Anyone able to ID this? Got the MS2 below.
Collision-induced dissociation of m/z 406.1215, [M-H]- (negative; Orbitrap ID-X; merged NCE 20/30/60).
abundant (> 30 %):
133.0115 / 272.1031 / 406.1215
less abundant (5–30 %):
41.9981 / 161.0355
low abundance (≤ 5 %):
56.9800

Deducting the [M-H]- adduct from the precursor gives 406.1215 + 1.0073 = 407.1288 Da.
81 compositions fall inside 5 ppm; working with C22H21N3O3S (-3.9 ppm; RDBE 14).
Can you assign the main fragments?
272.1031 C14H14N3O3-, loss of C8H6S
161.0355 C8H5N2O2-, loss of C14H15NOS
133.0115 C8H5S-, loss of C14H15N3O3
41.9981 CNO-, loss of C21H20N2O2S; cyanate
Give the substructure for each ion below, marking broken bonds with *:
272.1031 *C(=O)Nc1ccccc1C(=O)NC1CCCCNC1=O
161.0355 *NC(=O)c1ccccc1NC(*)=O
133.0115 *c1cc2ccccc2s1
The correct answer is ANA-12, C22H21N3O3S, SMILES O=C(Nc1ccccc1C(=O)NC1CCCCNC1=O)c1cc2ccccc2s1.
Structural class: Benzothiophenes / 1-benzothiophenes
